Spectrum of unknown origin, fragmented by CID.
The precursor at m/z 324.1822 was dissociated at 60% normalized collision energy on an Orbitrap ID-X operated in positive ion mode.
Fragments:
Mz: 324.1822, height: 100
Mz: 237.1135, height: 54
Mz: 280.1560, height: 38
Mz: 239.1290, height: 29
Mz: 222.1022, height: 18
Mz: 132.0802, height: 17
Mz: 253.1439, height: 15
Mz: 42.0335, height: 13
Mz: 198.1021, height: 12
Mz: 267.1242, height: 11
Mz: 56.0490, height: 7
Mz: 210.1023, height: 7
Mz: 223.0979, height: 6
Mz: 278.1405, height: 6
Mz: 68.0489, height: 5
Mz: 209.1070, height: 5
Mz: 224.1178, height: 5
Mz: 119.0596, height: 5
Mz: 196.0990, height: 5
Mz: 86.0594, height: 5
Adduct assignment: [M+H]+. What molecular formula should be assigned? C18H21N5O. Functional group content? aniline nitrogen; benzene ring; morpholine; pyrazole. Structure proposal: Cc1ccc(-n2nc3c(N4CCOCC4)nnc(C)c3c2C)cc1.
